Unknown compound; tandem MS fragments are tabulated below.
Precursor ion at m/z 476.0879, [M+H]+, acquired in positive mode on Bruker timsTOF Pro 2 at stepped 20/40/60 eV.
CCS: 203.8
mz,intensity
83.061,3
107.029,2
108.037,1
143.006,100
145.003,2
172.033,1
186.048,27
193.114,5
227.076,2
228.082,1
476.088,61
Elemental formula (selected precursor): C19H24ClFN3O4S2+. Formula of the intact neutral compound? C19H23ClFN3O4S2. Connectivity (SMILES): c1(S(=O)(=O)N2CCN(Cc3c(F)cccc3Cl)CC2)cccc(S(=O)(=O)N(C)C)c1.
